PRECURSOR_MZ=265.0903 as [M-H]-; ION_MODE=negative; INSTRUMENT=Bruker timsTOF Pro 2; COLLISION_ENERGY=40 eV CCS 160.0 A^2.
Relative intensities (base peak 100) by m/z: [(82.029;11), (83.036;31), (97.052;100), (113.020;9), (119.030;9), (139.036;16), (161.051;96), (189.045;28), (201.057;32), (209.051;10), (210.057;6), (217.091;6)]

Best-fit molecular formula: C12H12F2N4O
Translate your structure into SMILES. Cn1cnnc1NC(=O)CCc1cc(F)ccc1F
